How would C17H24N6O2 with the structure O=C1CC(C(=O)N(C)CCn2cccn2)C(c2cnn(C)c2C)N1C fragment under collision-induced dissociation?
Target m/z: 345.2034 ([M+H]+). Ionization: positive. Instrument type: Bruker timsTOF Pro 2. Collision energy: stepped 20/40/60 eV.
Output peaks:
STRONG: [220.109 [C11H14N3O2+] 192.114 [C10H14N3O+] 161.072 [C9H9N2O+] 181.098 [C9H13N2O2+] 124.040 [C6H6NO2+]]
MEDIUM: [133.076 [C8H9N2+] 135.092 [C8H11N2+] 138.103 [C7H12N3+] 126.103 [C6H12N3+] 249.135 [C12H17N4O2+] 112.076 [C6H10NO+] 277.166 [C14H21N4O2+] 149.071 [C8H9N2O+] 153.103 [C8H13N2O+] 96.045 [C5H6NO+] 77.039]
WEAK: [280.137 314.163 [C16H20N5O2+]]
Collision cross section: 181.3
